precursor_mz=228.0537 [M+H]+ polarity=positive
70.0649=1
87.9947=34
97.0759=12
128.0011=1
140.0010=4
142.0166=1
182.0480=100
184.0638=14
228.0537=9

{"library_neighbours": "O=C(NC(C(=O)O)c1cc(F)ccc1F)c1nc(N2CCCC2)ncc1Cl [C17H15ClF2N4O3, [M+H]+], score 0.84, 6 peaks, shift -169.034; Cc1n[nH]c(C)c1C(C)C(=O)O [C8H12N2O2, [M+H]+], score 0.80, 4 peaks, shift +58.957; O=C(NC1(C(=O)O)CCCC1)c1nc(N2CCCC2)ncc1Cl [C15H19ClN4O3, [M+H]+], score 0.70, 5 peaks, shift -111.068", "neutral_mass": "227.0462", "formula": "C9H10ClN3O2", "precursor_ion": "C9H11ClN3O2+", "smiles": "C1CCN(c2ncc(Cl)c(C(=O)O)n2)C1", "instrument": "Orbitrap ID-X", "collision_energy": "NCE 30%"}
